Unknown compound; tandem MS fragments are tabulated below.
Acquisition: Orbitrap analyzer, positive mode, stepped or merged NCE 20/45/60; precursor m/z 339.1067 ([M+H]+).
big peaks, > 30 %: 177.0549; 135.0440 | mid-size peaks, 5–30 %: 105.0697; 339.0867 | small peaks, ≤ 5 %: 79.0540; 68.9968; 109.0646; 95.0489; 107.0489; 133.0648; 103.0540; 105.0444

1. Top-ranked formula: C16H18O8
2. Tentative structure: c1cc(C)c2c(OC3OC(CO)C(O)C(O)C3O)cc(=O)oc2c1
3. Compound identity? Gerberinside
4. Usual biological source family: Asteraceae
